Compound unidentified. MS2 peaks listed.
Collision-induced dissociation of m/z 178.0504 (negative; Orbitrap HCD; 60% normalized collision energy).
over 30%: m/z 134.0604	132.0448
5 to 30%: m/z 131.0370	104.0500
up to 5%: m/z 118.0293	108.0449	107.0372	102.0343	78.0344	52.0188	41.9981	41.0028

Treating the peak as [M-H]- leaves a neutral of 178.0504 + 1.0073 = 179.0577 Da.
Tolerance 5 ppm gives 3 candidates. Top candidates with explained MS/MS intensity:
C4H10ClN5O +1.6 ppm, 2%
C7H11F2NS -2.0 ppm, 1%
C9H9NO3 -3.2 ppm, 100%
With C9H9NO3, the peak at m/z 132.0448 becomes C8H6NO-; with C4H10ClN5O it stays unassigned.
Record: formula C9H9NO3; mass accuracy -3.2 ppm; RDBE 6; chosen by fragment support.
Annotated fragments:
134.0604 C8H8NO-, loss of carbon dioxide (CO2)
132.0448 C8H6NO-, loss of formic acid (or H2O + CO) (CH2O2)
131.0370 C8H5NO-, loss of CH3O2
104.0500 C7H6N-, loss of C2H2O3
Annotation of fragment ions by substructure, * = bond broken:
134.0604 *c1cc2c([nH]c1=O)CCC2
132.0448 *c1cc2c([nH]c1=O)CCC2
Identified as O=C(O)c1cc2c([nH]c1=O)CCC2 (molecular formula C9H9NO3).
